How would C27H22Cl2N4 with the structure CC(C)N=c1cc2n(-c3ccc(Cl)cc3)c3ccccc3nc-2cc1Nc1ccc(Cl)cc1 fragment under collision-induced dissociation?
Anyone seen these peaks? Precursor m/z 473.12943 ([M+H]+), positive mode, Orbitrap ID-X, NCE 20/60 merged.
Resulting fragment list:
278.06121 6
285.11435 4 C18H13N4+
294.08019 27
304.06445 6 C18H11ClN3+
305.06860 5
319.07480 4 C18H12ClN4+
321.09109 4
395.10707 18
404.07332 7
429.06799 22 C24H15Cl2N4+
431.08355 46 C24H17Cl2N4+
473.12924 100 C27H23Cl2N4+
